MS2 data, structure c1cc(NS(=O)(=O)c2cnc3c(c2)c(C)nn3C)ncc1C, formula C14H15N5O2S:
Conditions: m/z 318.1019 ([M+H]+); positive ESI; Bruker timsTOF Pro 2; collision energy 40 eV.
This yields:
> 78.035	2 C5H4N+
> 80.051	20 C5H6N+
> 81.058	12
> 92.050	4 C6H6N+
> 105.046	5 C6H5N2+
> 107.062	36 C6H7N2+
> 108.069	100 C6H8N2+
> 118.040	2
> 119.061	9
> 131.048	2
> 134.072	11 C7H8N3+
> 146.072	85 C8H8N3+
> 148.087	8 C8H10N3+
> 162.067	13
> 174.078	12
> 210.034	2 C8H8N3O2S+
> 211.098	5
> 235.099	3
> 237.101	16
> 252.126	38
Ion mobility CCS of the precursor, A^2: 176.8
